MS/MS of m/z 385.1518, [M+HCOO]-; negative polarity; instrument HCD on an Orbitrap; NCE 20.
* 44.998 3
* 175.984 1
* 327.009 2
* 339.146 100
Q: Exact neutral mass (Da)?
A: 340.1535
Q: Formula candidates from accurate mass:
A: C18H20N4O3 (+0.2 ppm), C15H29FO3S2 (-1.8 ppm), C15H24ClF3N2O (+2.0 ppm), C13H23F3N4OS (-2.6 ppm); 26 CHNOPSFCl formulas within 5 ppm
Q: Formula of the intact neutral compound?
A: C18H20N4O3
Q: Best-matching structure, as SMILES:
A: c1cc(C(=O)Nc2cnn(CC3CCCO3)c2)cc2c1NC(=O)CC2
